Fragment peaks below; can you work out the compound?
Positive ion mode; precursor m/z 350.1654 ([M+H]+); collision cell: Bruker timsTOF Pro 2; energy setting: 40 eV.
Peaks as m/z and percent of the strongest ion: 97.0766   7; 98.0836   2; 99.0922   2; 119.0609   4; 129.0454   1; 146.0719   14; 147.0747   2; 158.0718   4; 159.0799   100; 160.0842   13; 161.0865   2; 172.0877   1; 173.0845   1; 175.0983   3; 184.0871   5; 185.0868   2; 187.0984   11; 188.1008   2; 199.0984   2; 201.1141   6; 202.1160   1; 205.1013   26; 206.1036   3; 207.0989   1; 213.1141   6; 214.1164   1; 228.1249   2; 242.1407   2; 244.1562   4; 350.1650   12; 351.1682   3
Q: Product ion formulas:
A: 187.0984 C10H11N4+, 146.0719 C8H8N3+, 97.0766 C5H9N2+
Q: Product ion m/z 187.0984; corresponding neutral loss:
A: C6H13NO2S
Q: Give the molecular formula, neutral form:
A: C16H23N5O2S
Q: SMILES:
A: CCCS(=O)(=O)N1CCN(Cc2nc(N)c3ccccc3n2)CC1
